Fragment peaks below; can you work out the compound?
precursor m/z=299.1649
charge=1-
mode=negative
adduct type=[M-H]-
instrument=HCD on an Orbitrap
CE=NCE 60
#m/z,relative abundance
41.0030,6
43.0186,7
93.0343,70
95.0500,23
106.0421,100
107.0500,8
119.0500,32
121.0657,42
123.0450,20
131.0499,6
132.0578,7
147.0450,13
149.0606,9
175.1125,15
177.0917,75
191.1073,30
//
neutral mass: 300.1725
precursor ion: C19H23O3-
fragments: 177.0917 C11H13O2-; 106.0421 C7H6O-; 93.0343 C6H5O-
formula: C19H24O3
rdbe: 8
class: Phenylpropanoids and polyketides > Diarylheptanoids > Linear diarylheptanoids
np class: Shikimates and Phenylpropanoids > Diarylheptanoids > Linear diarylheptanoids
groups: phenol; alcohol; benzene ring
smiles: Oc1ccc(CCCCC(O)CCc2ccc(O)cc2)cc1
name: (+)-Centrolobol
reported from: Parthenocissus tricuspidata, Acer maximowiczianum, Centrolobium tomentosum, Centrolobium sclerophyllum, among others
